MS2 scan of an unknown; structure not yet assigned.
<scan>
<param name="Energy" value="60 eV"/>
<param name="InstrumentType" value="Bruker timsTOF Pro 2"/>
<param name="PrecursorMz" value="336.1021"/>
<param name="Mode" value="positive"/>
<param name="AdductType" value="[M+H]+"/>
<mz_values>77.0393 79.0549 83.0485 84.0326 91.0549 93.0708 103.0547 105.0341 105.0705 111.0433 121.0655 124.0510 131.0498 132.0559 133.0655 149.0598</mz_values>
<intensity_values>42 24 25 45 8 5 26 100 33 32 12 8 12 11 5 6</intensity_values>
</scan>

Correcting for [M+H]+, the parent compound comes out at 336.1021 - 1.0073 = 335.0948 Da.
formula_candidates=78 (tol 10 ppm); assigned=C15H17N3O4S; error=+2.5 ppm; rdbe=9
Fragment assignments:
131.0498 C9H7O+, loss of C6H11N3O3S
121.0655 C8H9O+, loss of C7H9N3O3S
105.0705 C8H9+, loss of C7H9N3O4S
105.0341 C7H5O+, loss of C8H13N3O3S
103.0547 C8H7+, loss of C7H11N3O4S
79.0549 C6H7+, loss of C9H11N3O4S
77.0393 C6H5+, loss of C9H13N3O4S; phenyl
Explained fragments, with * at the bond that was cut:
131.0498 *c1cccc2c1OCCC2
The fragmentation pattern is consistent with c1ccc(S(=O)(=O)Nc2cncc(OCC)n2)c2c1CCCO2, formula C15H17N3O4S.
